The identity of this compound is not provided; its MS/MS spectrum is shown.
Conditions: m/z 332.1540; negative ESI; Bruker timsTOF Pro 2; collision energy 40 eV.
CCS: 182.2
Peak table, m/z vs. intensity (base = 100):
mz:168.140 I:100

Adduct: [M+HCOO]-
Formula: C14H25NO3S
Smiles: O=C(CCCC1CCCCC1)NCC1CS(=O)(=O)C1
